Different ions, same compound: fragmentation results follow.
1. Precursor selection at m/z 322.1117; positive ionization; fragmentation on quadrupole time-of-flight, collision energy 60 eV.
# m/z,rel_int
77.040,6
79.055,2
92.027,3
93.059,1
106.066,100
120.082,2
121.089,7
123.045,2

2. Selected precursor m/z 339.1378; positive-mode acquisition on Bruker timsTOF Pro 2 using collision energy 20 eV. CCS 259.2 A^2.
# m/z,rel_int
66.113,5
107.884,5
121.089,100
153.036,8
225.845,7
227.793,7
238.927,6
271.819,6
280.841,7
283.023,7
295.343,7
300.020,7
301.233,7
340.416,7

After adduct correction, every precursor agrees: 321.1044 from 322.1117 as [M+H]+, 321.1040 from 339.1378 as [M+NH4]+.
Suggest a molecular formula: C16H19NO4S
Which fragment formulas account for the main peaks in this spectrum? from the [M+H]+ precursor, 121.089 C8H11N+; 106.066 C7H8N+; 77.040 C6H5+
Best-matching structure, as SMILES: CCc1ccccc1NS(=O)(=O)c1cc(OC)ccc1OC
Identify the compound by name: N-(2-ethylphenyl)-2,5-dimethoxybenzene-1-sulfonamide
